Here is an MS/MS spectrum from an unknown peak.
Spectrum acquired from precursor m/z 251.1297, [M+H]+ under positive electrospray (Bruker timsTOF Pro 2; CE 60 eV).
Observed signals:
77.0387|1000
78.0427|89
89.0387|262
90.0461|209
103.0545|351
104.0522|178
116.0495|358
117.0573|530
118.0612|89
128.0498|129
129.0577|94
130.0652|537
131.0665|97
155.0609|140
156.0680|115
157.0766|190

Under [M+H]+, neutral M equals 251.1297 - 1.0073 = 250.1224 Da.
There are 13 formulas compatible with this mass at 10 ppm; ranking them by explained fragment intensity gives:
C15H14N4 +2.3 ppm, 90%
C12H15FN4O -2.3 ppm, 86%
C14H19ClN2 -5.0 ppm, 76%
C14H18O4 +7.7 ppm, 42%
C9H16F2N4O2 -6.8 ppm, 25%
Since C15H14N4 explains more fragment intensity than any rival, it was chosen (+2.3 ppm, RDBE 11).
Peak-by-peak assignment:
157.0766 C10H9N2+, loss of C5H6N2
156.0680 C10H8N2+, loss of C5H7N2
155.0609 C10H7N2+, loss of C5H8N2
128.0498 C9H6N+, loss of C6H9N3
77.0387 C6H5+, loss of C9H10N4; phenyl
Fragment-to-structure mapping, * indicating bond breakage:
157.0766 *Cc1ccn(-c2ccccc2)n1
156.0680 *Cc1ccn(-c2ccccc2)n1
155.0609 *Cc1ccn(-c2ccccc2)n1
77.0387 *c1ccccc1
The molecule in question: N-[(1-phenyl-1H-pyrazol-3-yl)methyl]pyridin-3-amine (C15H14N4), SMILES c1ccc(-n2ccc(CNc3cccnc3)n2)cc1.
